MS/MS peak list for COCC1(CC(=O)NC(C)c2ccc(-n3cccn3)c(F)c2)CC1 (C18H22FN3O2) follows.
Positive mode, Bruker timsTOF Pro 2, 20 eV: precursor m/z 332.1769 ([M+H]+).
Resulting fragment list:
112.0761 : 10 "C6H10NO+"
144.1024 : 3 "C7H14NO2+"
189.0832 : 100 "C11H10FN2+"
300.1516 : 5 "C17H19FN3O+"
